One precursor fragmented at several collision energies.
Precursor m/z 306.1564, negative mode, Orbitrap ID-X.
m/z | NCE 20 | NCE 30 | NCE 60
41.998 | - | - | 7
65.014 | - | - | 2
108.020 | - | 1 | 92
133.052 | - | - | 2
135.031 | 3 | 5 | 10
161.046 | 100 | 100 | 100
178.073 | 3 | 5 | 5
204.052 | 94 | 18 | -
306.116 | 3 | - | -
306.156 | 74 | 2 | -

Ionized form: [M-H]-
Interpreted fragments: 204.052 C8H6N5O2-, 161.046 C7H5N4O-
Formula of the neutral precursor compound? C14H21N5O3
Give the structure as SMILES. c1cn2c(C(C)NC(=O)OC(C)CC(C)C)nnc2c(=O)[nH]1
